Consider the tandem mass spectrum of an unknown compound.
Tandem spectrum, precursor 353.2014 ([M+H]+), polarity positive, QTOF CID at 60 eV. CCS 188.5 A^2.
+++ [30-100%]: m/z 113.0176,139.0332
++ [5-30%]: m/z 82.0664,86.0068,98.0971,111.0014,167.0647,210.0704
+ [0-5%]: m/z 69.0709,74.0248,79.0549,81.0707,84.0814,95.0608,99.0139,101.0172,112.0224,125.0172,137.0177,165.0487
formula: C17H28N4O2S
name: 4-ethoxy-4-methyl-N-[1-(1,3-thiazol-2-yl)piperidin-4-yl]piperidine-1-carboxamide
smiles: C1CN(c2nccs2)CCC1NC(=O)N1CCC(C)(OCC)CC1
